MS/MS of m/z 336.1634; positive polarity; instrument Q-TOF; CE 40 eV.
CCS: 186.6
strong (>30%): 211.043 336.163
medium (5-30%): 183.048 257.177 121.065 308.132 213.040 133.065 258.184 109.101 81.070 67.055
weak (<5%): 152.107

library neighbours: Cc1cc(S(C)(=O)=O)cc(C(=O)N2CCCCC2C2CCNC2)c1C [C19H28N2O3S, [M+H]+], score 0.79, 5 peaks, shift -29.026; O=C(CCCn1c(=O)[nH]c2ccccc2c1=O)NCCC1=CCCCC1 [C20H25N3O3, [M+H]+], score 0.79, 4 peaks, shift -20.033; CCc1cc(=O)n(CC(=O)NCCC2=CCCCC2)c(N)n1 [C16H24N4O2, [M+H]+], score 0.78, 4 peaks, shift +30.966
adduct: [M+H]+
neutral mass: 335.1555
candidate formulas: C8H21ClF3N9 (+0.2 ppm), C16H19F2N5O (+1.1 ppm), C18H25NO3S (+1.8 ppm), C14H24F2N3O2P (-3.9 ppm), C15H23F2NO5 (+5.1 ppm); 38 CHNOPSFCl formulas within 10 ppm
formula: C18H25NO3S
smiles: Cc1cc(S(C)(=O)=O)cc(C(=O)N2CCC3(CCC3)CC2)c1C
